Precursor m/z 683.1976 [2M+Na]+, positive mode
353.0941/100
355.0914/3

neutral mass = 330.1038
formula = C17H18N2O3S
instrument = Bruker timsTOF Pro 2
collision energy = 40 eV
ccs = 242.2
